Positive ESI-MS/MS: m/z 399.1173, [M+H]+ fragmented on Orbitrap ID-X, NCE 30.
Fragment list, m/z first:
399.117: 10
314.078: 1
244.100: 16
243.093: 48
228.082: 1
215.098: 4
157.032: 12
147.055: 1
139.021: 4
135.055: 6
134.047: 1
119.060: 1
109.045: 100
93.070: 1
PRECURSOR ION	C21H20FN2O3S+
FRAGMENTS	243.093 C14H12FN2O+; 157.032 C7H9O2S+; 109.045 C7H6F+
DIAGNOSTIC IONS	109.045 = fluorobenzyl
FORMULA	C21H19FN2O3S
GROUPS	sulfonamide, benzene ring, aryl fluoride
SMILES	c1cc(S(=O)(=O)NN=Cc2ccc(OCc3ccccc3F)cc2)ccc1C
